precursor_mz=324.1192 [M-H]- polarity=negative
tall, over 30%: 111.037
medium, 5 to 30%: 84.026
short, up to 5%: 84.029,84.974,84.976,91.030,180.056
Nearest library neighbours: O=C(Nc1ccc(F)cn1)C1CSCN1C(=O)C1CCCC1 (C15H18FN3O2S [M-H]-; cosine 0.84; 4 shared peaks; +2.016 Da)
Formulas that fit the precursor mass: C13H14F3N7 (+0.6 ppm), C15H20FN3O2S (+1.4 ppm), C10H18F3N7S (-9.8 ppm); 45 CHNOPSFCl formulas within 10 ppm
Which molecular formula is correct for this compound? C15H20FN3O2S
Peak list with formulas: 111.037 C5H4FN2-
Name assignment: 3-(3,3-dimethylbutanoyl)-N-(5-fluoropyridin-2-yl)-1,3-thiazolidine-4-carboxamide
Translate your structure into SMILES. CC(C)(C)CC(=O)N1CSCC1C(=O)Nc1ccc(F)cn1
MS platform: Bruker timsTOF Pro 2
Collision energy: 60 eV
CCS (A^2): 176.1
